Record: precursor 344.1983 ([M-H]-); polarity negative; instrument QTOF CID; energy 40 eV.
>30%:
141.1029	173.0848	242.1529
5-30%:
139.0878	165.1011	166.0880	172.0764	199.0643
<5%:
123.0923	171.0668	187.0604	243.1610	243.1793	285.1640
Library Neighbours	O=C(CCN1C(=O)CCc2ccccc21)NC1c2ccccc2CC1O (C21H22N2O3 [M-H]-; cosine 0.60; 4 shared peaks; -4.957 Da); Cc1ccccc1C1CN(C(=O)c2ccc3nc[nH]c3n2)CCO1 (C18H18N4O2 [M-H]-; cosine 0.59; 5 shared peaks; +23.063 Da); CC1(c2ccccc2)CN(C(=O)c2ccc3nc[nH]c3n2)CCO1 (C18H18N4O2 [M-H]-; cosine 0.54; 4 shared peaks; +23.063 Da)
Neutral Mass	345.2052
Formula	C19H27N3O3
Fragments	242.1529 C11H20N3O3-; 199.0643 C12H9NO2-; 173.0848 C11H11NO-; 172.0764 C11H10NO-; 166.0880 C9H12NO2-; 141.1029 C7H13N2O-; 139.0878 C7H11N2O-; 123.0923 C7H11N2-
Smiles	CC(=O)NC(CC(=O)N(CC(N)=O)C1CCCC1)c1ccc(C)cc1
